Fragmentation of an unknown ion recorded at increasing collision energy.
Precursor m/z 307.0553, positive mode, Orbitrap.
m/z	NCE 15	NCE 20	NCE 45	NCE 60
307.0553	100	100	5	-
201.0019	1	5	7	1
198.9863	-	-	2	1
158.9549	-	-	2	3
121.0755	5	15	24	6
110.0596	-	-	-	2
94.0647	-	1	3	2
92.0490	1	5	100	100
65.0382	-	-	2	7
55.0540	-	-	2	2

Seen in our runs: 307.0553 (C13H16BrN4+) tops the low-energy scan, 92.0490 (C6H6N+) tops the high-energy scan.
Anyone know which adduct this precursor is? [M+H]+. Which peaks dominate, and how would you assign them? 121.0755 C7H9N2+; 92.0490 C6H6N+. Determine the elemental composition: C13H15BrN4. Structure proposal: c1nn(CC2CN(Cc3cccnc3)C2)cc1Br.
